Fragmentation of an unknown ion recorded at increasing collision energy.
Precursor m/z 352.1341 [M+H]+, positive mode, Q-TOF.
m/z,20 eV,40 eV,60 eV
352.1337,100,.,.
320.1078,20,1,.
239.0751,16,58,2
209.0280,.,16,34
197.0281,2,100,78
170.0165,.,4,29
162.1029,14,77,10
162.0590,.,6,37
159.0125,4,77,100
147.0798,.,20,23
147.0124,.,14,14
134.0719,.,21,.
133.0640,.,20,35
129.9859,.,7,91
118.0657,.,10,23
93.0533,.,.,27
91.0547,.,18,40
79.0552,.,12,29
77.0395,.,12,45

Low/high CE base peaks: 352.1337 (C16H20ClFN5O+) / 159.0125 (C6H5ClFN2+).
FORMULA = C16H19ClFN5O
SMILES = COCc1n[nH]c(C2CN(c3ncc(Cl)cc3F)CC2C2CC2)n1
